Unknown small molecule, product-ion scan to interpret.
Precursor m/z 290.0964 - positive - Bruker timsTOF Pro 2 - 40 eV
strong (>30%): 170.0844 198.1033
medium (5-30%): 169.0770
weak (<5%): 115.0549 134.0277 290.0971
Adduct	[M+H]+
Neutral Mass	289.0885
Precursor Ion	C14H16N3O2S+
Fragments	198.1033 C12H12N3+; 170.0844 C11H10N2+; 169.0770 C11H9N2+
Formula	C14H15N3O2S
Rdbe	9
Groups	sulfonamide; benzene ring; pyrimidine
Smiles	O=S1(=O)CCCN1Cc1cccc(-c2cncnc2)c1
